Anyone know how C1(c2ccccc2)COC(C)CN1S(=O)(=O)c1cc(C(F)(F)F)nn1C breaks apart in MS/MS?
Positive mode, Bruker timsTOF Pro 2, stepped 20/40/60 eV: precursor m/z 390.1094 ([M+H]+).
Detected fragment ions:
81.046	75
103.055	36
105.071	22
123.006	46
130.034	25
131.042	226
137.022	20
149.033	26
150.041	42
151.049	95
164.045	34
165.028	88
177.064	59
178.072	21
195.004	21
212.995	432
215.010	33
250.046	71
270.053	415
390.109	1000
Collision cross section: 176.7
